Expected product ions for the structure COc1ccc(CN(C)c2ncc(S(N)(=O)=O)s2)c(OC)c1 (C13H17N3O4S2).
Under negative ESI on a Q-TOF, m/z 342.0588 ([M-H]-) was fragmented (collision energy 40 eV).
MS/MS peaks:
**30-100%** 111.9968; 78.9741
**5-30%** 79.9424; 190.9801; 190.9837; 77.9658; 127.0216; 113.0052; 134.9463
Ion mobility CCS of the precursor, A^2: 183.2
